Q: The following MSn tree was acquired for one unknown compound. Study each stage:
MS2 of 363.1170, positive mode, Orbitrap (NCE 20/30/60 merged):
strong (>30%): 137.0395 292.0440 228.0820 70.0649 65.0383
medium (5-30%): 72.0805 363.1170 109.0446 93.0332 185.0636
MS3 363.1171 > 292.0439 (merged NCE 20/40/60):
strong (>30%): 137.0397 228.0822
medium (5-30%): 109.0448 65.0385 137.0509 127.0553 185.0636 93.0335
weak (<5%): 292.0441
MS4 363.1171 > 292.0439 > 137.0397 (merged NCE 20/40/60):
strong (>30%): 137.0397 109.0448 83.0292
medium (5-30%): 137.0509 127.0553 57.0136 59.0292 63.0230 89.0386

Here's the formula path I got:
C18H20FN2O3S+ -(C4H9N)-> C14H11FNO3S+ -(C6H5NO2S)-> C8H6FO+
{"adduct": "[M+H]+", "formula": "C18H19FN2O3S", "smiles": "Cc1cc(C(=O)Nc2ccc(S(=O)(=O)N3CCCC3)cc2)ccc1F", "name": "4-fluoro-3-methyl-N-[4-(pyrrolidine-1-sulfonyl)phenyl]benzamide"}
